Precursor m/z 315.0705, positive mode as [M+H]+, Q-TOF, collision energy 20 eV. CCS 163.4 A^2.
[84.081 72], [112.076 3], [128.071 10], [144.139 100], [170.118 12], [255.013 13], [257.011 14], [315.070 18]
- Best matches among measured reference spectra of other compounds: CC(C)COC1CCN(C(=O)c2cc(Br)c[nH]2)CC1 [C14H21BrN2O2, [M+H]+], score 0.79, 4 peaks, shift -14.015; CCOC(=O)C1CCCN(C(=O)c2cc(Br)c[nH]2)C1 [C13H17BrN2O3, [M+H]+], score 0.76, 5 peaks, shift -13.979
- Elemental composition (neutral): C13H19BrN2O2
- Major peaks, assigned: 255.013 C10H12BrN2O+, 170.118 C9H16NO2+, 144.139 C8H18NO+, 128.071 C6H10NO2+, 112.076 C6H10NO+, 84.081 C5H10N+
- Groups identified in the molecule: amide; piperidine; aryl bromide
- What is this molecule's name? 1-(4-bromo-1H-pyrrole-2-carbonyl)-3-propoxypiperidine
- Which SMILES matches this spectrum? CCCOC1CCCN(C(=O)c2cc(Br)c[nH]2)C1
